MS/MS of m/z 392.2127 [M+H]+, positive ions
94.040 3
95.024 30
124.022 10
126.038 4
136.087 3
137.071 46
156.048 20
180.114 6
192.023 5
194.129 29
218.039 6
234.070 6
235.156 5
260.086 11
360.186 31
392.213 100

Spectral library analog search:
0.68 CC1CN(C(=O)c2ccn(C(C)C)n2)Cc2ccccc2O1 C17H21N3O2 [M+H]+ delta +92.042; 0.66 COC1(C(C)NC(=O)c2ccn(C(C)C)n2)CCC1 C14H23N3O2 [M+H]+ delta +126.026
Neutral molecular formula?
C19H29N5O2S
Translate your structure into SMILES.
COC(C)c1nc(CN2CCCN(C(=O)c3ccn(C(C)C)n3)CC2)cs1
Which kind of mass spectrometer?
Bruker timsTOF Pro 2
Collision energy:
stepped 20/40/60 eV
CCS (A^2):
190.4
